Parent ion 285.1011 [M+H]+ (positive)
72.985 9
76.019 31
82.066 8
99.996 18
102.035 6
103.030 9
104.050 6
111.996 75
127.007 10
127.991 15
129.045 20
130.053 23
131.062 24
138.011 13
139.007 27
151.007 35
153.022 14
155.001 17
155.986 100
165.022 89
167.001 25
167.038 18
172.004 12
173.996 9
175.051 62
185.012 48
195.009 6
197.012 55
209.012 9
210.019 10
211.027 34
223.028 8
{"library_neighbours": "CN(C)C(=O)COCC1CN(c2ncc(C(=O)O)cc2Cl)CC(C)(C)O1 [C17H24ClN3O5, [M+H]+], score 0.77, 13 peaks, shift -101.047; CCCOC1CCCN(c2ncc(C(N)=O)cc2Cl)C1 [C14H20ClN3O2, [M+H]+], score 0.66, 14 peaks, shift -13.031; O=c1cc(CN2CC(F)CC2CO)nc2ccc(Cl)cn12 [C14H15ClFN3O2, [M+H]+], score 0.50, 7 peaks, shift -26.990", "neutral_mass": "284.0928", "candidate_formulas": "C10H20O7S (+3.0 ppm), C13H17ClN2O3 (+3.7 ppm), C8H17FN4O4S (-5.7 ppm), C11H13FN4O4 (+6.1 ppm), C10H21ClN2O3S (-8.2 ppm); 31 CHNOPSFCl formulas within 10 ppm", "formula": "C13H17ClN2O3", "smiles": "CCOC1CCCN(c2ncc(C(=O)O)cc2Cl)C1", "name": "5-chloro-6-(3-ethoxypiperidin-1-yl)pyridine-3-carboxylic acid", "instrument": "Bruker timsTOF Pro 2", "collision_energy": "60 eV", "ccs": "160.7"}
